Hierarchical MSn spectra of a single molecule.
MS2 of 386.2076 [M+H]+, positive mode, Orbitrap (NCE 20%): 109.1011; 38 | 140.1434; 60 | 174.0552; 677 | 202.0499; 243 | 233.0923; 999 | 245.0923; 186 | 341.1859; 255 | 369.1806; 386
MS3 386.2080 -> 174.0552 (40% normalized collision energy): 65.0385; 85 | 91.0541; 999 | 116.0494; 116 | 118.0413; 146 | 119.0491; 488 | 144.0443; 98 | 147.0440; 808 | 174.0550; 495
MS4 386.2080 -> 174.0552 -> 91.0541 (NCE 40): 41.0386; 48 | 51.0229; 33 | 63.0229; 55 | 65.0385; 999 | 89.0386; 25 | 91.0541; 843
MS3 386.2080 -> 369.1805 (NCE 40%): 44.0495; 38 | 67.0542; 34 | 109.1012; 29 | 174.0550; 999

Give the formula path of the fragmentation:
C21H28N3O4+ -(C11H20N2O2)-> C10H8NO2+ -(C3HNO2)-> C7H7+
C21H28N3O4+ -(H3N)-> C21H25N2O4+
Q: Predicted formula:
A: C21H27N3O4
Q: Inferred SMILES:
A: Cc1ccc2c(c1)C(=O)N(CC(=O)N(CCC1CCCCC1)CC(N)=O)C2=O
